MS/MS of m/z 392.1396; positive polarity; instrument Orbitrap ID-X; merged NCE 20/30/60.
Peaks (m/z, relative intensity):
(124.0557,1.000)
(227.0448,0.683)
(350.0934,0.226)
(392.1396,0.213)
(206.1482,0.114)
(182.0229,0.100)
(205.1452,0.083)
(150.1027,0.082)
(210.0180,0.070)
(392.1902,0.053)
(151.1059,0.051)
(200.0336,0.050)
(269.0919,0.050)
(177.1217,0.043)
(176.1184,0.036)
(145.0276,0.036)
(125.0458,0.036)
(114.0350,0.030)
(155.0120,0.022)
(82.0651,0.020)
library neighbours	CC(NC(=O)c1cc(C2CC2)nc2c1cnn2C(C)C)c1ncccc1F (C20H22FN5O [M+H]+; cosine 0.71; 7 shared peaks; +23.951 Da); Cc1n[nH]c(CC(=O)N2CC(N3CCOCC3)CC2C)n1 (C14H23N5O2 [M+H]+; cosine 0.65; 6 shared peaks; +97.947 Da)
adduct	[M+H]+
candidate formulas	C17H19ClFN7O (-0.1 ppm), C12H19ClF5N7 (+3.2 ppm), C15H23FN3O6P (+3.8 ppm); 64 CHNOPSFCl formulas within 5 ppm
formula	C17H19ClFN7O
class	Organoheterocyclic compounds > Diazines > Pyrimidines and pyrimidine derivatives
groups	pyridine; pyrazole; pyrimidine; aryl fluoride; aryl chloride
smiles	CC(C)Oc1cc(Nc2nc(NC(C)c3ccc(F)cn3)ncc2Cl)[nH]n1
name	AZ-23
